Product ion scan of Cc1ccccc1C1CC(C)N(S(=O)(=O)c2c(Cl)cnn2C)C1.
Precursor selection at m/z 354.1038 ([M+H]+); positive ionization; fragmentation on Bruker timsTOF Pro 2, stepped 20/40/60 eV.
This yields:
Intense (>30%):
354.105 [C16H21ClN3O2S+]
Moderate (5-30%):
105.071 [C8H9+] / 116.014 / 117.022 [C4H6ClN2+] / 131.086 [C10H11+] / 159.118 [C12H15+] / 178.969 [C4H4ClN2O2S+] / 207.995 / 222.011
Faint (<5%):
75.996 / 80.038 [C4H4N2+] / 91.055 [C7H7+] / 115.007 [C4H4ClN2+] / 129.071 [C10H9+] / 144.093 [C11H12+] / 262.042 [C9H13ClN3O2S+]
Collision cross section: 184.1
